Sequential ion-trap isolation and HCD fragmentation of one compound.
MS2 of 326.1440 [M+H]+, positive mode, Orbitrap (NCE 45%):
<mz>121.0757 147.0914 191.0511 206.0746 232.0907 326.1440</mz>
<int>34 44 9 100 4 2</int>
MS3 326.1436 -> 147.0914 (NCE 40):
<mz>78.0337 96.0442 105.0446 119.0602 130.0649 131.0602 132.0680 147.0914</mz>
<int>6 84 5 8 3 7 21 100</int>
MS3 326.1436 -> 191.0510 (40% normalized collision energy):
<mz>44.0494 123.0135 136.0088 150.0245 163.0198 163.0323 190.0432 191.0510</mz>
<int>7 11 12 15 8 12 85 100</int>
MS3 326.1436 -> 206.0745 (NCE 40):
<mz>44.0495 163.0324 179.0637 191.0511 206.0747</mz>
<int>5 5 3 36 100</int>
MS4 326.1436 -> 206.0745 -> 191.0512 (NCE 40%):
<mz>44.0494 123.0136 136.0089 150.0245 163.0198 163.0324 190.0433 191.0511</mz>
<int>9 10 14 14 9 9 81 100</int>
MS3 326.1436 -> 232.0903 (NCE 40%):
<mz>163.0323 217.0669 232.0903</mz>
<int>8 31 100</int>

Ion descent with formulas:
C17H20N5S+ -(C8H9N3S)-> C9H11N2+
C17H20N5S+ -(C8H11N2)-> C9H9N3S+
C17H20N5S+ -(C7H8N2)-> C10H12N3S+ -(CH3)-> C9H9N3S+
C17H20N5S+ -(C5H6N2)-> C12H14N3S+
Formula: C17H19N5S
Suggested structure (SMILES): CCc1cc2c(N3CCN(c4ccccn4)CC3)ncnc2s1
